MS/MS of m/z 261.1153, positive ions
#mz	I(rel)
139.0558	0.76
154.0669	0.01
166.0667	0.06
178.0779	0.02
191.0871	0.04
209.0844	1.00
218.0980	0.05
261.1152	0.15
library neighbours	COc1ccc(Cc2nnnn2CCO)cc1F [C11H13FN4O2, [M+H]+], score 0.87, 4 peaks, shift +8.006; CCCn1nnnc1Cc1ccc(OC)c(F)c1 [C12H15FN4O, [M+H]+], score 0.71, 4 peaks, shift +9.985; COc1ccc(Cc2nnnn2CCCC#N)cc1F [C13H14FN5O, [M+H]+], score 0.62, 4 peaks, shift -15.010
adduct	[M+H]+
candidate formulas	C13H13FN4O (+2.6 ppm), C7H15F3N4O3 (-6.2 ppm), C16H12N4 (+7.0 ppm); 19 CHNOPSFCl formulas within 10 ppm
formula	C13H13FN4O
precursor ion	C13H14FN4O+
smiles	CC#CCn1nnnc1Cc1ccc(OC)c(F)c1
instrument	Bruker timsTOF Pro 2
collision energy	20 eV
